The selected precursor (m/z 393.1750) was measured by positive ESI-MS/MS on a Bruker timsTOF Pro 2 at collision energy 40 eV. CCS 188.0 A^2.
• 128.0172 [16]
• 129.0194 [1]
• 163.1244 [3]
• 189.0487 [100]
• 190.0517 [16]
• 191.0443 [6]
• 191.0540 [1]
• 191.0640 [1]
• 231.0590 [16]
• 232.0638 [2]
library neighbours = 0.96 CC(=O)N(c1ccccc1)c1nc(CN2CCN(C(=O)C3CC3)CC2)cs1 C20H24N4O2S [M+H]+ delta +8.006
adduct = [M+H]+
neutral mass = 392.1671
formula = C22H24N4OS
fragments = 231.0590 C12H11N2OS+, 189.0487 C10H9N2S+
rdbe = 13
groups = amide; tertiary amine; benzene ring; pyridine; pyrrolidine; thiazole
smiles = CC(=O)N(c1ccccc1)c1nc(CN2CCC(Cc3ccncc3)C2)cs1
